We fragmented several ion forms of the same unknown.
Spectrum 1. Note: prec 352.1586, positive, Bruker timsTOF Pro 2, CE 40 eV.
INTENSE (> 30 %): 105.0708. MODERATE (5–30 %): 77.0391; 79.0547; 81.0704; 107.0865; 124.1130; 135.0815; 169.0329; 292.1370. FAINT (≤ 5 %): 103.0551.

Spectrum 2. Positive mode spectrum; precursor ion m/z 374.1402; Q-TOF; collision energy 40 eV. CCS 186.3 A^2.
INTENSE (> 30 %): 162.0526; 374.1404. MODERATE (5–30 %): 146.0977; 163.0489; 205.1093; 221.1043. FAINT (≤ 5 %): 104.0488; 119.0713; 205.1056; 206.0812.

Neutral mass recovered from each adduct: 351.1513 from 352.1586 as [M+H]+, 351.1510 from 374.1402 as [M+Na]+.
1. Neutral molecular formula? C18H25NO4S
2. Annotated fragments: from the [M+H]+ precursor, 169.0329 C8H9O2S+; 124.1130 C8H14N+; 107.0865 C8H11+; 105.0708 C8H9+; 79.0547 C6H7+
3. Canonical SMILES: COC(=O)C1CC2CCCCC2N1S(=O)(=O)c1cc(C)ccc1C
